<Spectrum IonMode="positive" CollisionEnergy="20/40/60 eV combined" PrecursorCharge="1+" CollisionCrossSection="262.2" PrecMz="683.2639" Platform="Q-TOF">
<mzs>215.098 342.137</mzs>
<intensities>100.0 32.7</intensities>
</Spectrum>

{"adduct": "[2M+H]+", "neutral_mass": "341.1288", "formula": "C17H16FN5O2", "fragments": "215.098 C13H12FN2+", "smiles": "COC(=O)c1ncn(Cc2nn(-c3ccc(F)cc3)c3c2CCC3)n1"}
